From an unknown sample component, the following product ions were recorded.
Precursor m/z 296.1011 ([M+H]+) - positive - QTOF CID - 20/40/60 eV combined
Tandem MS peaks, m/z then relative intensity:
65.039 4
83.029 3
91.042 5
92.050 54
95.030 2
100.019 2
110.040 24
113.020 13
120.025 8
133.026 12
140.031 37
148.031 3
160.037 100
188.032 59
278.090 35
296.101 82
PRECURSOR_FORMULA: C14H13F3N3O+
How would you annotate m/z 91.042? C6H5N+
Which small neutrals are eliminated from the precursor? H2O (water) to 278.090
Which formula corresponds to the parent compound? C14H12F3N3O
Structure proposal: Cc1nc(C(F)(F)F)ccc1C(=O)NCc1ccccn1
